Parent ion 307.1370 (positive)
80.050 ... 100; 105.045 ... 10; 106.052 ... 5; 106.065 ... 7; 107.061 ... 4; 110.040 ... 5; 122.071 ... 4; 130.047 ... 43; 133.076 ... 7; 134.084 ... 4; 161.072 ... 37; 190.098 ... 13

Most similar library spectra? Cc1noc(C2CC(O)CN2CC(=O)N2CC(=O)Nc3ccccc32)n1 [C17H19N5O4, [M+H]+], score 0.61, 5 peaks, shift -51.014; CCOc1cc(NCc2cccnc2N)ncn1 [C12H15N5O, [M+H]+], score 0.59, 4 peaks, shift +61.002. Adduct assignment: [M+H]+. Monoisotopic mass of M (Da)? 306.1292. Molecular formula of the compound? C15H16F2N4O. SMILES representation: O=C1CCCN1c1ccc(NCc2cccn2C(F)F)nc1. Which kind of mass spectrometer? Bruker timsTOF Pro 2. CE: 60 eV. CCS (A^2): 168.0.
